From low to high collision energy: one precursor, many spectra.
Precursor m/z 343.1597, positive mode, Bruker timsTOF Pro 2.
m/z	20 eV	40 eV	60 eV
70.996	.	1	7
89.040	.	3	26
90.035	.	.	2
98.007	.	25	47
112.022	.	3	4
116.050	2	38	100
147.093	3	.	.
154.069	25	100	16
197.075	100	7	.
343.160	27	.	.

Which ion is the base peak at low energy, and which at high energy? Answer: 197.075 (C9H13N2OS+) and 116.050 (C8H6N+), respectively.
Selected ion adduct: [M+H]+. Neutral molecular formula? C18H22N4OS. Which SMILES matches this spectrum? CN(Cc1ccc(C#N)cc1)C(=O)NCc1csc(C(C)(C)C)n1.
